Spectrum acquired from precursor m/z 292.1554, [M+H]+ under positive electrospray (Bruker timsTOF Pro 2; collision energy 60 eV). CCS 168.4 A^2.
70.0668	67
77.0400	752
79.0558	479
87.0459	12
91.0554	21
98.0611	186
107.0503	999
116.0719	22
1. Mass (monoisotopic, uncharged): 291.1471
2. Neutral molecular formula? C16H21NO4
3. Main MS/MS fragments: 107.0503 C7H7O+, 79.0558 C6H7+, 77.0400 C6H5+
4. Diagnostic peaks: 91.0554 = benzyl/tropylium; 77.0400 = phenyl; 70.0668 = pyrrolinium (proline/pyrrolidine immonium)
5. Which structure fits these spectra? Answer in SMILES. C1CC(C(=O)O)CN1C(=O)Cc1ccccc1OC(C)C
